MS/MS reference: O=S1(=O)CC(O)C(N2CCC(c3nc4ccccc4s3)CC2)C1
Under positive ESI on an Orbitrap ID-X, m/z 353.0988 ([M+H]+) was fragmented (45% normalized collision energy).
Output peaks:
202.069 999 C12H12NS+
121.089 562 C8H11N+
216.069 336 C9H14NO3S+
353.099 283 C16H21N2O3S2+
245.111 220 C14H17N2S+
138.092 194 C8H12NO+
219.095 189 C12H15N2S+
271.127 145 C16H19N2S+
